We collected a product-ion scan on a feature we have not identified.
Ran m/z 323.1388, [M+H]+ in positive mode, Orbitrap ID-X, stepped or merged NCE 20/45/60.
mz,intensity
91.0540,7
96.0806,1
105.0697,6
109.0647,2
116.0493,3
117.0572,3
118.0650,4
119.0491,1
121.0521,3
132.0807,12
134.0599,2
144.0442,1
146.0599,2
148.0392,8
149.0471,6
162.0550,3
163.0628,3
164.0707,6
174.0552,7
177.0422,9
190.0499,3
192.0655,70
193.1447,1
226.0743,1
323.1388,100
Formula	C19H18N2O3
Smiles	COc1ccc2c(c1OC)C(=O)N1N=C(c3ccc(C)cc3)CC21
Name	6,7-dimethoxy-2-(4-methylphenyl)-3,3a-dihydro-8H-pyrazolo[5,1-a]isoindol-8-one
